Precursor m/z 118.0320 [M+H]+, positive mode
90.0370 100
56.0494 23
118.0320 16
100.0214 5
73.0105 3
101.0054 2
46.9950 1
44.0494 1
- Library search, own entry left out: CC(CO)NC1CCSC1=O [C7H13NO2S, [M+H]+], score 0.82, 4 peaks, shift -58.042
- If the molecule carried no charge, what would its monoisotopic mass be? 117.0248
- Possible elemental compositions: C4H7NOS (-1.0 ppm)
- Identify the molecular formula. C4H7NOS
- State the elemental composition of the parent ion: C4H8NOS+
- Assign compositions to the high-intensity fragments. 100.0214 C4H6NS+, 90.0370 C3H8NS+, 73.0105 C3H5S+, 56.0494 C3H6N+
- Chemotaxonomic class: Carboxylic acids and derivatives / Amino acids, peptides, and analogues
- Predicted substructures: primary amine; thioether
- Translate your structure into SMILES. C1CSC(=O)C1N
- Molecule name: Homocysteine thiolactone
- What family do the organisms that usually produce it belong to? Hominidae
- Instrument: Orbitrap ID-X
- Collision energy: 15% (normalized)
